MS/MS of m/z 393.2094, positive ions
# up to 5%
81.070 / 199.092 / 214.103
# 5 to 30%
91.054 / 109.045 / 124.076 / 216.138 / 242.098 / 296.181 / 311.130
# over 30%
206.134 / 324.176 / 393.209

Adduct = [M+H]+
Candidate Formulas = C16H31F3O7 (-0.2 ppm), C17H30ClF5N2 (+0.9 ppm), C17H33ClN4O2S (+2.2 ppm), C23H25FN4O (+2.3 ppm); 73 CHNOPSFCl formulas within 10 ppm
Formula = C23H25FN4O
Fragments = 324.176 C21H23FNO+, 311.130 C17H16FN4O+, 296.181 C20H23FN+, 242.098 C15H13FNO+, 206.134 C13H17FN+
Name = N-cyclohexyl-N-[(4-fluorophenyl)methyl]-4-[(1H-1,2,4-triazol-1-yl)methyl]benzamide
Smiles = O=C(c1ccc(Cn2cncn2)cc1)N(Cc1ccc(F)cc1)C1CCCCC1
Instrument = Bruker timsTOF Pro 2
Collision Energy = 20 eV
Ccs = 195.5
